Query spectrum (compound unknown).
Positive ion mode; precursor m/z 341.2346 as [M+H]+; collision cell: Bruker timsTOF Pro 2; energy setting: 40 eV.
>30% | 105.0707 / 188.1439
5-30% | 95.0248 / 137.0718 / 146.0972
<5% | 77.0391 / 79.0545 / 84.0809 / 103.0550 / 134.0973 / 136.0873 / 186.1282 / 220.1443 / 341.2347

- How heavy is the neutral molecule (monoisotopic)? 340.2263
- Which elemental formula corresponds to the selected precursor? C20H29N4O+
- The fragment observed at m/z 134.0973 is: C9H12N+
- Marker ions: 84.0809 = tetrahydropyridinium (piperidine type), 77.0391 = phenyl
- what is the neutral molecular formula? C20H28N4O
- Does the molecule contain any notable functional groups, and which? amide; tertiary amine; benzene ring; piperidine; pyrazole
- Inferred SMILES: CC(C)n1ccc(C(=O)NC2CCN(CCc3ccccc3)CC2)n1
- Proposed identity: N-[1-(2-phenylethyl)piperidin-4-yl]-1-(propan-2-yl)-1H-pyrazole-3-carboxamide
